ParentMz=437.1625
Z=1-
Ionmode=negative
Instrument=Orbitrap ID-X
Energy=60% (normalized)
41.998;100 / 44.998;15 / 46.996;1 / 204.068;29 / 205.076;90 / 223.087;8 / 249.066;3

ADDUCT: [M+HCOO]-
FORMULA: C25H20N4O
SMILES: O=C(NCCc1c[nH]c2ccccc12)c1cc(-c2ccncc2)nc2ccccc12
